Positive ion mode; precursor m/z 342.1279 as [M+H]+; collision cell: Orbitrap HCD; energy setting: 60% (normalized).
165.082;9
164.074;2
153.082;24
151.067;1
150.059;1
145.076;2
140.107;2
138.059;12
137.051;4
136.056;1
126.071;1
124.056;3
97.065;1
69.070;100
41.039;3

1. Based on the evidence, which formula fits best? C15H20FN3O3S
2. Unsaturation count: 7
3. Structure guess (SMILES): N1(C)c2ccc(F)cc2N(CCNC(=O)C2CCCC2)S1(=O)=O
